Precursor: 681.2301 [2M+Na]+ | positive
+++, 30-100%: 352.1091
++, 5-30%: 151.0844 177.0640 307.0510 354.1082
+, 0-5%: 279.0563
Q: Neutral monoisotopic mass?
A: 329.1198
Q: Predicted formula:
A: C17H19N3O2S
Q: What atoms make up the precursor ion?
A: C34H38N6NaO4S2+
Q: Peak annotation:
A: 352.1091 C17H19N3NaO2S+, 307.0510 C15H12N2NaO2S+, 279.0563 C14H12N2NaOS+, 177.0640 C7H10N2NaO2+, 151.0844 C6H12N2NaO+
Q: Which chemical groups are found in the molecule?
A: amide; benzene ring; thiazole
Q: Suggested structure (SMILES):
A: CN(C)C(=O)C1(NC(=O)Cc2nc(-c3ccccc3)cs2)CC1
Q: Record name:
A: N,N-dimethyl-1-[2-(4-phenyl-1,3-thiazol-2-yl)acetamido]cyclopropane-1-carboxamide
Q: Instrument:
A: Bruker timsTOF Pro 2
Q: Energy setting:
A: 60 eV
Q: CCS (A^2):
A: 273.5
